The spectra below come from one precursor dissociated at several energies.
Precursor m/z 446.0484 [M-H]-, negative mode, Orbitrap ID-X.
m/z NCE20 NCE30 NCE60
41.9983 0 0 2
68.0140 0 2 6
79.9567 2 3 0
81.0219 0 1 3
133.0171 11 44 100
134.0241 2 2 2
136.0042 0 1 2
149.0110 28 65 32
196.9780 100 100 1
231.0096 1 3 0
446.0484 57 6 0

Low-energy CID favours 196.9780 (C7H3NO4S-), whereas high-energy CID favours 133.0171 (C7H3NO2-).
formula: C19H17N3O6S2
name: N-(2,4-Dimethoxybenzyl)-2-oxo-N-(thiazol-2-yl)-2,3-dihydrobenzo[d]oxazole-6-sulfonamide
smiles: COc1ccc(CN(c2nccs2)S(=O)(=O)c2ccc3[nH]c(=O)oc3c2)c(OC)c1
